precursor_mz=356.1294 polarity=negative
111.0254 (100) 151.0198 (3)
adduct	[M-H]-
candidate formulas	C17H25Cl2N3O (-2.2 ppm), C20H20FNO4 (-2.7 ppm), C18H28ClNS2 (+4.2 ppm), C17H24ClNO5 (+6.7 ppm); 71 CHNOPSFCl formulas within 10 ppm
formula	C20H20FNO4
groups	carboxylic acid; amide; benzene ring; piperidine; aryl fluoride
smiles	O=C(COc1ccc(F)cc1)N1CCC(C(=O)O)(c2ccccc2)CC1
instrument	Bruker timsTOF Pro 2
collision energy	20 eV
ccs	187.9
